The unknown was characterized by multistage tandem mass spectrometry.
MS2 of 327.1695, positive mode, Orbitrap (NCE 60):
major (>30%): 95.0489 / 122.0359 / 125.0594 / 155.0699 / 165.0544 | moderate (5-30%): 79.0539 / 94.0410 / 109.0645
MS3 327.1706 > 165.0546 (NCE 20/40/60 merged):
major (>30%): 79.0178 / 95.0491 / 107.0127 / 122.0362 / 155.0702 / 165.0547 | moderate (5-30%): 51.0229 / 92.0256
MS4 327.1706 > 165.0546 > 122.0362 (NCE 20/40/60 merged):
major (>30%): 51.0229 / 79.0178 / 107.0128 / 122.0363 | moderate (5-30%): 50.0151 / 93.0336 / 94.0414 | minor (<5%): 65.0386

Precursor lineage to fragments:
C19H23N2O3+ -(C10H14N2)-> C9H9O3+ -(C2H3O)-> C7H6O2+
- Adduct: [M+H]+
- Write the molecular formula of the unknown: C19H22N2O3
- Propose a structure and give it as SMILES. C1CC(Nc2ccccc2)CN1C(=O)c1cc(OC)cc(OC)c1
